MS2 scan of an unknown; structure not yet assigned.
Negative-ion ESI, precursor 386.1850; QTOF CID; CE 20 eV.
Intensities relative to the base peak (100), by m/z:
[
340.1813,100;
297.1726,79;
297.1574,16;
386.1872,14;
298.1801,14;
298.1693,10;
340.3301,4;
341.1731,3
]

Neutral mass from [M+HCOO]-: 386.1850 - 44.9982 = 341.1868 Da.
Neutral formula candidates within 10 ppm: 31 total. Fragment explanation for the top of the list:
C15H24FN5O3 +1.4 ppm, 98%
C13H26F3N5S +2.0 ppm, 98%
C18H23N5O2 +4.8 ppm, 97%
C13H21F2N9 -5.9 ppm, 98%
C18H23N5O2 and C13H21F2N9 explain the fragments about equally well. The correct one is C18H23N5O2 (+4.8 ppm, RDBE 10).
Candidate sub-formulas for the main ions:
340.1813 C18H22N5O2-, loss of formic acid from the adduct (CH2O2)
298.1693 C16H20N5O-, loss of C3H4O3
297.1726 C17H21N4O-, loss of C2H3NO3
It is [1-(3-{3-[(piperidin-1-yl)methyl]phenyl}-1,2,4-oxadiazol-5-yl)cyclopropyl]urea, C18H23N5O2; SMILES string NC(=O)NC1(c2nc(-c3cccc(CN4CCCCC4)c3)no2)CC1.
